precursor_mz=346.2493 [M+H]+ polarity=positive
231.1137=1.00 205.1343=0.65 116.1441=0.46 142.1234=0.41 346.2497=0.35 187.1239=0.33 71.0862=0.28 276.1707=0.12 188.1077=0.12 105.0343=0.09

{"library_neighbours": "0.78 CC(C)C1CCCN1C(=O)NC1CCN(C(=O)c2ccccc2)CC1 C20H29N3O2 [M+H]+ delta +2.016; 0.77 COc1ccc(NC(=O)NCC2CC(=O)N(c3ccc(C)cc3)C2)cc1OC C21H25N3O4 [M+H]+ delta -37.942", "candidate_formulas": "C20H31N3O2 (+1.1 ppm), C10H29F2N9O2 (+2.3 ppm), C19H36ClNO2 (-4.2 ppm), C15H31F4N3O (+4.9 ppm), C16H27N9 (+8.9 ppm); 13 CHNOPSFCl formulas within 10 ppm", "formula": "C20H31N3O2", "fragments": "276.1707 C15H22N3O2+, 231.1137 C13H15N2O2+, 205.1343 C12H17N2O+, 188.1077 C12H14NO+, 187.1239 C12H15N2+, 142.1234 C8H16NO+, 116.1441 C7H18N+, 71.0862 C5H11+", "smiles": "CCN(C(=O)NC1CCN(C(=O)c2ccccc2)CC1)C(C)C(C)C", "name": "1-(1-benzoylpiperidin-4-yl)-3-ethyl-3-(3-methylbutan-2-yl)urea", "instrument": "Bruker timsTOF Pro 2", "collision_energy": "20 eV", "ccs": "184.2"}
